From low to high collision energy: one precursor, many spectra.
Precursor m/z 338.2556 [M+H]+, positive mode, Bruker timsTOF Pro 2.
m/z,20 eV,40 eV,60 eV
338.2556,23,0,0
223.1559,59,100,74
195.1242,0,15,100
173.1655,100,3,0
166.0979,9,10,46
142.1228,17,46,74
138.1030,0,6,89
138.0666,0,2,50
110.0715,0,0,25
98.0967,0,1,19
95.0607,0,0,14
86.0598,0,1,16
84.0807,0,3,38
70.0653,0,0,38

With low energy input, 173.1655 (C9H21N2O+) is the prominent product ion; with high energy input, 195.1242 (C9H15N4O+) is.
Question: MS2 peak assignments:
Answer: 223.1559 C11H19N4O+; 195.1242 C9H15N4O+; 173.1655 C9H21N2O+; 166.0979 C8H12N3O+; 142.1228 C8H16NO+; 138.1030 C7H12N3+; 138.0666 C6H8N3O+; 110.0715 C5H8N3+
Question: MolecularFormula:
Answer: C17H31N5O2
Question: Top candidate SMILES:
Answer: CCn1nc(C)c(NC(=O)N(C)CCN2CC(C)OC(C)C2)c1C
